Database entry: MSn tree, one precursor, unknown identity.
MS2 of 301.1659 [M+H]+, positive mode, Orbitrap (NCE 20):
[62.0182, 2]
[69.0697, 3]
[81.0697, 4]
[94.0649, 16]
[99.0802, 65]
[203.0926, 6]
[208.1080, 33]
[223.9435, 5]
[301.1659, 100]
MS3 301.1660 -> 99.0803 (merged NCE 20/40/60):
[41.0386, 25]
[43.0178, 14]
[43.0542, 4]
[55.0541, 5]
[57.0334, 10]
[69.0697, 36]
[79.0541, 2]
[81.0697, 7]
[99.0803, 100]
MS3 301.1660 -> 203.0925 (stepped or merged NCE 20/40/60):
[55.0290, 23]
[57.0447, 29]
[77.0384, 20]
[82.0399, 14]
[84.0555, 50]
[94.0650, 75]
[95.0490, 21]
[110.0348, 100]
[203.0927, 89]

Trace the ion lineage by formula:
C16H21N4O2+ -(C10H10N4O)-> C6H11O+
C16H21N4O2+ -(C6H10O)-> C10H11N4O+
Formula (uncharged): C16H20N4O2. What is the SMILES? O=C(Nc1ccccc1)Nc1cnn(CC2CCOCC2)c1.
